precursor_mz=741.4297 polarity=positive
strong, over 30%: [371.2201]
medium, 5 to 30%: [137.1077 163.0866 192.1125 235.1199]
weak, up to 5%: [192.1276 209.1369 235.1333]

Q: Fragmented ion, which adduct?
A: [2M+H]+
Q: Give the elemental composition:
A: C19H26N6O2
Q: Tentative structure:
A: Cc1cc(CNC(=O)NC2CCCN(c3nccn(C)c3=O)C2)cc(C)n1
Q: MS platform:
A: Bruker timsTOF Pro 2
Q: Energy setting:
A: stepped 20/40/60 eV
Q: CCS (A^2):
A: 280.7
